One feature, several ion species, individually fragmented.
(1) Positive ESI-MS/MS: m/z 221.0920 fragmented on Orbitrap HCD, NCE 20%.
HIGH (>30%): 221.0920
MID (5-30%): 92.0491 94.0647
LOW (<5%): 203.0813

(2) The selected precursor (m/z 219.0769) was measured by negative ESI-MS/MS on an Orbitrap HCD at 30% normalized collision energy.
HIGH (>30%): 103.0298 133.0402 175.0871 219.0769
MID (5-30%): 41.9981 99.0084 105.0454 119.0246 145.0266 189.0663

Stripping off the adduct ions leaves 220.0847 from 221.0920 as [M+H]+, 220.0842 from 219.0769 as [M-H]-.
1. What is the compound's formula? C11H12N2O3
2. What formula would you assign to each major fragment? from the [M+H]+ precursor, 94.0647 C6H8N+; 92.0491 C6H6N+
3. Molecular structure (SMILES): c1ccc(CN2CC(C(=O)O)CC2=O)cn1
